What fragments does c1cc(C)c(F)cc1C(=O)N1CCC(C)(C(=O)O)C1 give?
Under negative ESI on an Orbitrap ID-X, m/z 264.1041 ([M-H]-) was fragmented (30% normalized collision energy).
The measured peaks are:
m/z 41.9981|14 [CNO-],109.0454|34 [C7H6F-],152.0510|49,220.1134|100 [C13H15FNO-],264.1033|13 [C14H15FNO3-]
